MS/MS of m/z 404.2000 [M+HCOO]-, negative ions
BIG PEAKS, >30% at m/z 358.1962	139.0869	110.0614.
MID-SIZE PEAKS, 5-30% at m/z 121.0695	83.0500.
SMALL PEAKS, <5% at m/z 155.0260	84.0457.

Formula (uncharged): C20H26FN3O2. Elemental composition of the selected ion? C21H27FN3O4-. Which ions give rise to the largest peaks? 358.1962 C20H25FN3O2-, 139.0869 C7H11N2O-, 110.0614 C6H8NO-, 83.0500 C5H7O-. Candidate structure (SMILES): O=C(NC1CN(C(=O)NC(c2ccccc2F)C2CCCC2)C1)C1CC1. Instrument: Bruker timsTOF Pro 2. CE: 20/40/60 eV combined. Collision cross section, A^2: 199.9.
